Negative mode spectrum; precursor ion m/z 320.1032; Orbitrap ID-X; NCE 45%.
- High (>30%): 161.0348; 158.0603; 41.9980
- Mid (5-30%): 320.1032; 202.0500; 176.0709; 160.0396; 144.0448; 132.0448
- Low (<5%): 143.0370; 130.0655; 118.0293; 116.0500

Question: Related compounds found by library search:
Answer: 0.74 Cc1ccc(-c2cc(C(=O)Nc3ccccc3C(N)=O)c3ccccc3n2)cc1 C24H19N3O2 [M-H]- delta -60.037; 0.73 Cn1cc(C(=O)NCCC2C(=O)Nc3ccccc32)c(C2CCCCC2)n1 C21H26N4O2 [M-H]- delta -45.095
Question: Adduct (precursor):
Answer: [M-H]-
Question: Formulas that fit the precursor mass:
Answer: C18H15N3O3 (-2.7 ppm), C10H17ClFN7O2 (-3.6 ppm), C11H20N3O6P (+4.7 ppm); 26 CHNOPSFCl formulas within 5 ppm
Question: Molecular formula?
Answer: C18H15N3O3
Question: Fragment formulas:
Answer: 161.0348 C8H5N2O2-, 158.0603 C10H8NO-, 144.0448 C9H6NO-, 132.0448 C8H6NO-, 41.9980 CNO-
Question: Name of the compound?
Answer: N-(4-carbamoylphenyl)-1-methyl-2-oxo-1,2-dihydroquinoline-4-carboxamide
Question: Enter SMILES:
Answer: Cn1c(=O)cc(C(=O)Nc2ccc(C(N)=O)cc2)c2ccccc21
